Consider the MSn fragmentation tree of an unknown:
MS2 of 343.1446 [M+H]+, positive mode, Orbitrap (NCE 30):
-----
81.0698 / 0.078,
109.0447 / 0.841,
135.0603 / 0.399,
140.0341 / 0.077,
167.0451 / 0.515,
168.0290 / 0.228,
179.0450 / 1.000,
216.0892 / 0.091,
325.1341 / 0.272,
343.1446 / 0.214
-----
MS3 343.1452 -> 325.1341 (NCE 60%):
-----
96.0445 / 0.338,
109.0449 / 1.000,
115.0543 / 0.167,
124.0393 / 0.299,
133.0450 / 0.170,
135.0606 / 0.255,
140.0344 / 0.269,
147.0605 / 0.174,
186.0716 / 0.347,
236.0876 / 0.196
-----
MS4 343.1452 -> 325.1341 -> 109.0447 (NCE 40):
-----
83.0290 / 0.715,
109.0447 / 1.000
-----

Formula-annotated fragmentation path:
C19H20FN2O3+ -(H2O)-> C19H18FN2O2+ -(C12H12N2O2)-> C7H6F+
Formula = C19H19FN2O3
Smiles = O=C(O)c1cccc(C(=O)N2CCCCC2Cc2ccc(F)cc2)n1
